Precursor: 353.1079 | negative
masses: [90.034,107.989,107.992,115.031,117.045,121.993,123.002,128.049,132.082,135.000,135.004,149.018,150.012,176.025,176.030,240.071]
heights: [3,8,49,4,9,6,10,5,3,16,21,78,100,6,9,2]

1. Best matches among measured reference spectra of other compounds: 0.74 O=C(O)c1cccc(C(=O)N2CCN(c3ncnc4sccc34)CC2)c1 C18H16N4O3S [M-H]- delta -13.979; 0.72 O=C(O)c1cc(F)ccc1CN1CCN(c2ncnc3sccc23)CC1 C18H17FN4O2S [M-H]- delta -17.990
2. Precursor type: [M-H]-
3. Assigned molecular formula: C18H18N4O2S
4. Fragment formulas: 176.030 C8H6N3S-; 150.012 C6H4N3S-; 149.018 C7H5N2S-; 135.004 C6H3N2S-
5. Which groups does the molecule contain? carboxylic acid, tertiary amine, benzene ring, piperazine, thiophene, pyrimidine
6. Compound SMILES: O=C(O)c1ccccc1CN1CCN(c2ncnc3sccc23)CC1
7. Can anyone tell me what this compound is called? 2-[(4-{thieno[2,3-d]pyrimidin-4-yl}piperazin-1-yl)methyl]benzoic acid
8. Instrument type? Bruker timsTOF Pro 2
9. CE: 60 eV
10. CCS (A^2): 188.2
